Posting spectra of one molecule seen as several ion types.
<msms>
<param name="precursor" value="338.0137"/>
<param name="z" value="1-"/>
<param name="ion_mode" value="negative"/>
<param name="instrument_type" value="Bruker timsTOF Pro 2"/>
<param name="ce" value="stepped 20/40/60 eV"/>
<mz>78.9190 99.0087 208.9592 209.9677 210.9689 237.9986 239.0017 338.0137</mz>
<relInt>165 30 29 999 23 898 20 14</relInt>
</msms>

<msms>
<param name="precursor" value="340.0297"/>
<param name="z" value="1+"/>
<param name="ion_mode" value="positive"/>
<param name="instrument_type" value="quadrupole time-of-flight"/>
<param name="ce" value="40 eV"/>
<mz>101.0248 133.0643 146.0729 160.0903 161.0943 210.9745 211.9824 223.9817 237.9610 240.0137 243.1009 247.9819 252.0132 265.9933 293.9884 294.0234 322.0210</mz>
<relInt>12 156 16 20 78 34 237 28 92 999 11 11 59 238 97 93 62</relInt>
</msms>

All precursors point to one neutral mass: 339.0210 from 338.0137 as [M-H]-, 339.0224 from 340.0297 as [M+H]+.
- What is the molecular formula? C13H14BrN3O3
- For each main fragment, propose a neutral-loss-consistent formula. from the [M+H]+ precursor, 294.0234 C12H13BrN3O+, 293.9884 C11H9BrN3O2+, 265.9933 C10H9BrN3O+, 240.0137 C9H11BrN3+, 211.9824 C7H7BrN3+
- Best-matching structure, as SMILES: CCn1c(NC(=O)CCC(=O)O)nc2ccc(Br)cc21
